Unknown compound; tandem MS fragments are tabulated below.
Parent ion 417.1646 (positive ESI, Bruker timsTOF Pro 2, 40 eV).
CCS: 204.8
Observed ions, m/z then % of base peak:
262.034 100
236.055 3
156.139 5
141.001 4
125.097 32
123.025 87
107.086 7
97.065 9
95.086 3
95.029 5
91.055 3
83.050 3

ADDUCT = [M+H]+
FORMULA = C22H25FN2O3S
SMILES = Cc1cc(NC(=O)c2cccc(F)c2)sc1C(=O)N(C)C1C2CCOC2C1(C)C
NAME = N-{7,7-dimethyl-2-oxabicyclo[3.2.0]heptan-6-yl}-5-(3-fluorobenzamido)-N,3-dimethylthiophene-2-carboxamide
